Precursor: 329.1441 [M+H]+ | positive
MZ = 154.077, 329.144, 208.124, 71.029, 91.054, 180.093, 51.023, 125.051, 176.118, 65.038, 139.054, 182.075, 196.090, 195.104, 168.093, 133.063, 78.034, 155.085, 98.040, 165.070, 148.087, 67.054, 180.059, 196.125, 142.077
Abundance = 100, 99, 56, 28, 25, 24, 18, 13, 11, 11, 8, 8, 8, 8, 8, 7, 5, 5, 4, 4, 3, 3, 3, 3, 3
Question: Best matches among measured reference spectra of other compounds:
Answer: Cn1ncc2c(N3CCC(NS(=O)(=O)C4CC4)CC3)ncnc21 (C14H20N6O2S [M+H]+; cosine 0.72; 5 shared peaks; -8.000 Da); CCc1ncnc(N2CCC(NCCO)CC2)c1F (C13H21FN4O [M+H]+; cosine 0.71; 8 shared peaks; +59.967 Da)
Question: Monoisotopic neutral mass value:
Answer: 328.1369
Question: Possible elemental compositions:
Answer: C14H21FN4O2S (-0.3 ppm), C9H22ClFN8S (+2.3 ppm), C13H28O5S2 (-3.0 ppm), C13H25FO6S (+3.8 ppm), C16H22ClFN2O2 (+4.4 ppm); 23 CHNOPSFCl formulas within 5 ppm
Question: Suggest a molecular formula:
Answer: C14H21FN4O2S
Question: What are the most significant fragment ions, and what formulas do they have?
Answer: 208.124 C11H15FN3+; 180.093 C9H11FN3+; 154.077 C7H9FN3+
Question: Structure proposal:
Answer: CCc1ncnc(N2CCC(NS(=O)(=O)C3CC3)CC2)c1F
Question: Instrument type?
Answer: Orbitrap ID-X, MSn scans merged into one pseudo-MS2
Question: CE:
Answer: stepped or merged NCE 20/40/45/60
